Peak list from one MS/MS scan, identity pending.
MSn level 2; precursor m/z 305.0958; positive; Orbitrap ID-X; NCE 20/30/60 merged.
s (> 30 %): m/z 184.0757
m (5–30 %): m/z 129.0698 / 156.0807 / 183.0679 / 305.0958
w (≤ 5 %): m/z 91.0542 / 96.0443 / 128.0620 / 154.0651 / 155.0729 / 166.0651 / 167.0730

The [M+H]+ assignment implies a neutral mass of 305.0958 - 1.0073 = 304.0885 Da.
31 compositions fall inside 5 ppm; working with C15H16N2O3S (+1.2 ppm; RDBE 9).
Annotated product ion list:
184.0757 C12H10NO+, loss of C3H7NO2S
183.0679 C12H9NO+, loss of C3H8NO2S
166.0651 C12H8N+, loss of C3H9NO3S
156.0807 C11H10N+, loss of C4H7NO3S
96.0443 C5H6NO+, loss of C10H11NO2S
Identity: N-[(2-PHENOXYPYRIDIN-3-YL)METHYL]CYCLOPROPANESULFONAMIDE, C15H16N2O3S, structure O=S(=O)(NCc1cccnc1Oc1ccccc1)C1CC1.
